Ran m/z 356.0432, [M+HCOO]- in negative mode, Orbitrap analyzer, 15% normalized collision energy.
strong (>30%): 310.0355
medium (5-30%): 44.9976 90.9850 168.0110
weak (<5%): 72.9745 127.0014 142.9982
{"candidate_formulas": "C14H14FNO2S2 (0.0 ppm), C11H11Cl2N7 (-1.0 ppm), C10H10F4N3O2P (+1.0 ppm), C15H10N3O3P (-3.2 ppm), C12H6ClN9 (+4.9 ppm); 37 CHNOPSFCl formulas within 5 ppm", "formula": "C14H14FNO2S2", "groups": "amide, alcohol, thioether, benzene ring, thiophene, aryl fluoride", "smiles": "O=C(CSc1ccc(F)cc1)NCC(O)c1ccsc1"}
